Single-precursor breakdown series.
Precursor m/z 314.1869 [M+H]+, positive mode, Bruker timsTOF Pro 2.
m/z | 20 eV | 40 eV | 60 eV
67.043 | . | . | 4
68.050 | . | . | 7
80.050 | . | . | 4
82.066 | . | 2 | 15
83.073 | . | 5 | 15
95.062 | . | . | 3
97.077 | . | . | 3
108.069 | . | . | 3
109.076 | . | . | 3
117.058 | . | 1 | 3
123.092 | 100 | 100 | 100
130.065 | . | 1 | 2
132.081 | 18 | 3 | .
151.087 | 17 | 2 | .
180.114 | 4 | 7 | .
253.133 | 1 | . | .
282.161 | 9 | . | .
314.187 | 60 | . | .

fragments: 151.087 C8H11N2O+; 132.081 C9H10N+; 123.092 C7H11N2+; 83.073 C5H9N+; 82.066 C5H8N+
formula: C18H23N3O2
smiles: COC1(c2ccccc2)CN(C(=O)C(C)c2c(C)n[nH]c2C)C1
name: 2-(3,5-dimethyl-1H-pyrazol-4-yl)-1-(3-methoxy-3-phenylazetidin-1-yl)propan-1-one
